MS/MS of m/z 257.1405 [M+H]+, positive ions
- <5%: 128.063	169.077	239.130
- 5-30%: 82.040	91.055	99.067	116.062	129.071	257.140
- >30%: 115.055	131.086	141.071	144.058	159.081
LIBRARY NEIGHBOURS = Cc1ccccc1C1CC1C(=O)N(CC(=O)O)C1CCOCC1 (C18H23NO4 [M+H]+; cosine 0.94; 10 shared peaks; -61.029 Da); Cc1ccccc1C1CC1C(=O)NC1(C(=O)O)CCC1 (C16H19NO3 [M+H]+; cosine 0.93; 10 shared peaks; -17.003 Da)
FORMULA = C14H16N4O
PRECURSOR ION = C14H17N4O+
SMILES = Cc1ccccc1C1CC1C(=O)NCc1nnc[nH]1
INSTRUMENT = Bruker timsTOF Pro 2
COLLISION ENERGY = stepped 20/40/60 eV
CCS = 167.2
